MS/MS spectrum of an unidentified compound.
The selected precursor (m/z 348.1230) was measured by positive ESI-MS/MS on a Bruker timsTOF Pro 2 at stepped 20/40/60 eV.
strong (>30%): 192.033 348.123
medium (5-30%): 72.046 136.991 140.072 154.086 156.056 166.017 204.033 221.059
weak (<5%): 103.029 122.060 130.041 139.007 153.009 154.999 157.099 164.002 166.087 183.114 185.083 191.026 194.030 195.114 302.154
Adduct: [M+H]+
Formula: C16H18ClN5O2
Smiles: CN(C)C(=O)C1CC(=O)N(C2CN(c3nccc(C#N)c3Cl)C2)C1
